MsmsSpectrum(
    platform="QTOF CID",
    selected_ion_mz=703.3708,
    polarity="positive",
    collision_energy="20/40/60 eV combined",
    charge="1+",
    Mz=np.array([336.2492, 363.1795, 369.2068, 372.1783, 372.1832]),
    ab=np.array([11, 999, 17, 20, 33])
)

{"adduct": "[2M+Na]+", "formula": "C19H24N4O2", "precursor_ion": "C38H48N8NaO4+", "fragments": "363.1795 C19H24N4NaO2+", "rdbe": "10"}
